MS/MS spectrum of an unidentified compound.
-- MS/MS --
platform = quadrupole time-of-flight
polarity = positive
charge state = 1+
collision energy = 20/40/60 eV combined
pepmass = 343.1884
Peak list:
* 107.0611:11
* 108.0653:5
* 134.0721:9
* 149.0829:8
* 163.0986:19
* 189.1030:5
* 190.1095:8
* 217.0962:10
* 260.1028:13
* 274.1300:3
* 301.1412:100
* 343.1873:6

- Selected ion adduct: [M+H]+
- From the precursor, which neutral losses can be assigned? C3H6 (propene) to 301.1412
- Molecular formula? C17H22N6O2
- Putative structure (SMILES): C=CCn1c(=O)c2c(nc(-n3nc(C)cc3C)n2C(C)C)n(C)c1=O
